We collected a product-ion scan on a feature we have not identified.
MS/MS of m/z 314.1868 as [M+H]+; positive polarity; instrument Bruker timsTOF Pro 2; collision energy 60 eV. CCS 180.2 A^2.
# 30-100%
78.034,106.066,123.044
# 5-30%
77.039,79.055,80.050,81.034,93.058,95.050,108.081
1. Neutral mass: 313.1790
2. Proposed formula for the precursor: C18H24N3O2+
3. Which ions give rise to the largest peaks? 123.044 C7H7O2+, 106.066 C7H8N+, 78.034 C5H4N+
4. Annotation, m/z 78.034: C5H4N+
5. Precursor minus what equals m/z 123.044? C11H17N3
6. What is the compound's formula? C18H23N3O2
7. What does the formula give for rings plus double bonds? 9
8. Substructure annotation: amide; tertiary amine; pyridine; piperazine; furan
9. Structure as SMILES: Cc1cc(C(=O)N2CCN(C(C)c3cccnc3)CC2)c(C)o1
